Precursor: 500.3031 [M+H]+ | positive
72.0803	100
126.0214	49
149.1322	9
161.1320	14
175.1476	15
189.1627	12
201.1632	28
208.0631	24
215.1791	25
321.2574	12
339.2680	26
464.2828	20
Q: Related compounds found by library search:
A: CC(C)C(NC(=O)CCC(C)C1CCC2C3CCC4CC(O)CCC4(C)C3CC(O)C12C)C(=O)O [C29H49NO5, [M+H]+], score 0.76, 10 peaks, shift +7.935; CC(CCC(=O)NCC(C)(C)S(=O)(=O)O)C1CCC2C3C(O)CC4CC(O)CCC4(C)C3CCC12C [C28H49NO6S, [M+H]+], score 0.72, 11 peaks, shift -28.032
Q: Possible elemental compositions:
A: C26H45NO6S (-1.9 ppm), C24H45ClF3N3S (-3.3 ppm), C20H43F2N7OS2 (+3.9 ppm), C18H43FN9O2PS (-4.8 ppm); 52 CHNOPSFCl formulas within 5 ppm
Q: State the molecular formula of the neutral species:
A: C26H45NO6S
Q: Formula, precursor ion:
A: C26H46NO6S+
Q: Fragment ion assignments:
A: 201.1632 C15H21+, 126.0214 C2H8NO3S+, 72.0803 C4H10N+
Q: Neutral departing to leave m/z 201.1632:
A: C11H25NO6S
Q: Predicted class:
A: Bile acids, alcohols and derivatives
Q: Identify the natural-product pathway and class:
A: Terpenoids > Steroids
Q: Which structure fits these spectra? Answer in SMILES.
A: CC(CCC(=O)NCCS(=O)(=O)O)C1CCC2C3C(O)CC4CC(O)CCC4(C)C3CCC12C
Q: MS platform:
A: Orbitrap ID-X
Q: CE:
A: 30% (normalized)
